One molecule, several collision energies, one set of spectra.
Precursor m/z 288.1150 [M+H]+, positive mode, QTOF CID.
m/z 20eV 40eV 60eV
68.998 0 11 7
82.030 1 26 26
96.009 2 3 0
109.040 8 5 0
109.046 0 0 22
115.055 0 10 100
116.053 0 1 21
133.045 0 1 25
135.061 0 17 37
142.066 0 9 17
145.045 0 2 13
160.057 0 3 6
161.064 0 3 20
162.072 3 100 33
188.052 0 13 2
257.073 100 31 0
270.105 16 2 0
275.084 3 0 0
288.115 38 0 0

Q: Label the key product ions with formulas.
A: 270.105 C15H13FN3O+, 257.073 C14H10FN2O2+, 135.061 C9H8F+, 133.045 C9H6F+, 109.046 C7H6F+
Q: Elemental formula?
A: C15H14FN3O2
Q: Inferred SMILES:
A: CNC(=O)c1cnc(C=Cc2ccc(C)c(F)c2)[nH]c1=O
